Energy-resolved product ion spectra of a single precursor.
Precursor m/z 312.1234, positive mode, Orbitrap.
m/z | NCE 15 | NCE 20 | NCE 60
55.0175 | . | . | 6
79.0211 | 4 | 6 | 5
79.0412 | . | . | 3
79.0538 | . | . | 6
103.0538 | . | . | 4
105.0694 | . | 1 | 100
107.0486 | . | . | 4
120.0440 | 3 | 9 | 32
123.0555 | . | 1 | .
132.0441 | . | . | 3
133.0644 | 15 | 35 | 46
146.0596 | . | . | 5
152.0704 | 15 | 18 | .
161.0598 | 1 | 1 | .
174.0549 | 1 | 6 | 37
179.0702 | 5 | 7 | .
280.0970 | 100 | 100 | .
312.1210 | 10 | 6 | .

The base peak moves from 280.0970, C17H14NO3+, at the lowest energy to 105.0694, C8H9+, at the highest.
{"adduct": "[M+H]+", "formula": "C18H17NO4", "smiles": "COC(=O)c1ccccc1NC(=O)C1COc2ccccc2C1"}
